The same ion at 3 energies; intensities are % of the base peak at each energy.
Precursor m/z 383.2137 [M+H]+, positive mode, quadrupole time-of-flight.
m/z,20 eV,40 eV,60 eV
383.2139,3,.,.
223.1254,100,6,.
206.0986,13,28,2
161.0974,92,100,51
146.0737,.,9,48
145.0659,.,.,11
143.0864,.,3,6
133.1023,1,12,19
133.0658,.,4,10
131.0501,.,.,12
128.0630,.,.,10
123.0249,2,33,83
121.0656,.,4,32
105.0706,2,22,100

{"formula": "C23H27FN2O2", "smiles": "Cc1ccc2c(c1)C(NC1CCN(C(=O)c3ccccc3F)CC1)CCCO2"}
